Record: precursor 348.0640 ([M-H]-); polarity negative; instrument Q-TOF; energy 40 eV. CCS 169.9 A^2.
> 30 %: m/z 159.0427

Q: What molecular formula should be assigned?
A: C13H14F3N3O3S
Q: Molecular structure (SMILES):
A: CCCn1c(O)nnc1S(=O)(=O)Cc1cccc(C(F)(F)F)c1
